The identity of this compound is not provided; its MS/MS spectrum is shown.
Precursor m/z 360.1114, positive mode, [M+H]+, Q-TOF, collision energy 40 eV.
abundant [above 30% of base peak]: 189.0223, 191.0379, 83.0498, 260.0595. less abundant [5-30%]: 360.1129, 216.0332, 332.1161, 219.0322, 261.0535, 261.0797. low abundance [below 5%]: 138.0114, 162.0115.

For [M+H]+ the neutral molecule weighs 360.1114 - 1.0073 = 359.1041.
Taking C18H18ClN3O3 from the 92 candidates at 10 ppm (+1.3 ppm error, RDBE 11).
My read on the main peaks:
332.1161 C17H19ClN3O2+, loss of carbon monoxide (CO)
260.0595 C13H11ClN3O+, loss of C5H8O2
219.0322 C11H8ClN2O+, loss of C7H11NO2
216.0332 C11H7ClN3+, loss of C7H12O3
191.0379 C10H8ClN2+, loss of C8H11NO3
189.0223 C10H6ClN2+, loss of C8H13NO3
83.0498 C5H7O+, loss of C13H12ClN3O2
In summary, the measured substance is O=C(c1ccnc(-c2ccc(Cl)cc2)n1)N1CCOC2(CCOC2)C1, of composition C18H18ClN3O3.
